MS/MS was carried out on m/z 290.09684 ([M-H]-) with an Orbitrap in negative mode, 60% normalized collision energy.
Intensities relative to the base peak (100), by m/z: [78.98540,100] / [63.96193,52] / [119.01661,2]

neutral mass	291.1041
formula	C14H17N3O2S
fragments	78.98540 CH3O2S-, 63.96193 O2S-
groups	sulfone, benzene ring, pyrimidine
smiles	Cc1ccc2ncnc(NCC3(S(C)(=O)=O)CC3)c2c1
